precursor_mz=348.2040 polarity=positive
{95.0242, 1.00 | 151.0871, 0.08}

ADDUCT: [M+H]+
CANDIDATE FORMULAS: C17H25N5O3 (+2.8 ppm), C15H27F2N5S (+3.5 ppm), C11H26N9O2P (+5.8 ppm), C12H23F2N9O (-7.6 ppm); 24 CHNOPSFCl formulas within 10 ppm
FORMULA: C17H25N5O3
SMILES: c1(C(C)C)nnc(C2COCCN2C(=O)c2cnn(CC(C)C)c2)o1
INSTRUMENT: Bruker timsTOF Pro 2
COLLISION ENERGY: 60 eV
CCS: 188.6
